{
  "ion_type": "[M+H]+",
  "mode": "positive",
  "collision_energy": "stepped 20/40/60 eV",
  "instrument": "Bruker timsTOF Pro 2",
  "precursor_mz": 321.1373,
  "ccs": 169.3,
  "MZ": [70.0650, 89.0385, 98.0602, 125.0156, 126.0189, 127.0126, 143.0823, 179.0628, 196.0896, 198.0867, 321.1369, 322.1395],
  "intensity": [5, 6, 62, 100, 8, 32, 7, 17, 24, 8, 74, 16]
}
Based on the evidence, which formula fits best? C17H21ClN2O2
Key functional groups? amide; lactam; benzene ring; aryl chloride
Deduced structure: O=C1CCCC(C(=O)NCC2(c3ccc(Cl)cc3)CCC2)N1
